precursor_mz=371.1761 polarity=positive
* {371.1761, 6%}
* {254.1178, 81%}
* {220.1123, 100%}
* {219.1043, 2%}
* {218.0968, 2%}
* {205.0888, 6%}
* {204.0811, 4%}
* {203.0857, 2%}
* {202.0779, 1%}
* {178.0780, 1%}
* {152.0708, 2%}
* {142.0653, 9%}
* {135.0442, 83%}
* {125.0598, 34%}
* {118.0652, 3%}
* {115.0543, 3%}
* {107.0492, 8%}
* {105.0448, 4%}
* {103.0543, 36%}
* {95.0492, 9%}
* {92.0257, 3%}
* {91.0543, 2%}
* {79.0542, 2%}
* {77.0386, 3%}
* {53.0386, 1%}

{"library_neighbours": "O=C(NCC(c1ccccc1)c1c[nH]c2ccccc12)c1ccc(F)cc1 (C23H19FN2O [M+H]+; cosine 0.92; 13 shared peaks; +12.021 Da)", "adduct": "[M+H]+", "candidate_formulas": "C18H27ClF4O (+0.5 ppm), C19H25F3N2S (-0.6 ppm), C24H22N2O2 (+1.9 ppm), C14H20F2N8O2 (+3.0 ppm), C15H28ClFN2O5 (+4.7 ppm); 37 CHNOPSFCl formulas within 5 ppm", "formula": "C24H22N2O2", "fragments": "254.1178 C16H16NO2+; 220.1123 C16H14N+; 205.0888 C15H11N+; 142.0653 C10H8N+; 135.0442 C8H7O2+; 107.0492 C7H7O+; 103.0543 C8H7+; 95.0492 C6H7O+", "diagnostic_ions": "135.0442 = methylenedioxybenzyl or methoxybenzoyl", "class": "Indoles and derivatives", "groups": "amide, methoxy, benzene ring, indole", "smiles": "c1ccccc1C(CNC(=O)c1cccc(OC)c1)c1c[nH]c2ccccc12", "instrument": "Orbitrap ID-X", "collision_energy": "NCE 15/20/60 merged"}
